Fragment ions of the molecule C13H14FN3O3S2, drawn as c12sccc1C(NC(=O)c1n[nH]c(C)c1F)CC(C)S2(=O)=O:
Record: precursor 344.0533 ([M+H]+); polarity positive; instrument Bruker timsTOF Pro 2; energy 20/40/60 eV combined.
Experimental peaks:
91.0545[7.3] 97.0108[5.7][C5H5S+] 103.0540[2.1] 127.0309[100.0][C5H4FN2O+] 135.0266[23.2][C8H7S+] 136.0344[30.8] 137.0421[20.8][C8H9S+] 139.9763[4.8] 144.0574[66.1][C5H7FN3O+] 156.9784[6.8] 201.0049[3.5]
Ion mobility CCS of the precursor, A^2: 171.7
